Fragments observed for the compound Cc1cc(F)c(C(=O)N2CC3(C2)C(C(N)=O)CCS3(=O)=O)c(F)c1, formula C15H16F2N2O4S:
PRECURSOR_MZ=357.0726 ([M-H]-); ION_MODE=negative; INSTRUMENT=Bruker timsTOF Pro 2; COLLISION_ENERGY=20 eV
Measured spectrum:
MZ | 357.0728 | 293.1115 | 291.0942 | 273.1002 | 271.0878 | 245.0717 | 229.0288 | 186.0262 | 186.0208 | 165.0665 | 163.0506 | 127.0360 | 122.0608 | 120.0427
int | 55 | 8 | 23 | 3 | 10 | 13 | 2 | 5 | 4 | 100 | 24 | 5 | 60 | 5
label | C15H15F2N2O4S- | C15H15F2N2O2- | C15H13F2N2O2- | - | C15H12FN2O2- | C13H10FN2O2- | C8H9N2O4S- | - | - | C8H9N2O2- | - | C7H5F2- | C7H8NO- | -
Ion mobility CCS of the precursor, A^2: 187.3
